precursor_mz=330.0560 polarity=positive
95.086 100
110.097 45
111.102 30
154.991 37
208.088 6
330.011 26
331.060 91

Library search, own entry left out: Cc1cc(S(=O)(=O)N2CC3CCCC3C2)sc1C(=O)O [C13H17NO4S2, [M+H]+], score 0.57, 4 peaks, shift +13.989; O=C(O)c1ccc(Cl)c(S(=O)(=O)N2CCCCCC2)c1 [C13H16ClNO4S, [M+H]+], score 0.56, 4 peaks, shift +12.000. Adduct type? [M+H]+. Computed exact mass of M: 329.0489. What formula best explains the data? C14H16ClNO4S. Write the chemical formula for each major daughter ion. 154.991 C7H4ClO2+, 110.097 C7H12N+, 95.086 C7H11+. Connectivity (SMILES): O=C(O)c1ccc(S(=O)(=O)NC2CCCC3CC32)c(Cl)c1. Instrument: Bruker timsTOF Pro 2. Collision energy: 20 eV. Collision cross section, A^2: 171.4.
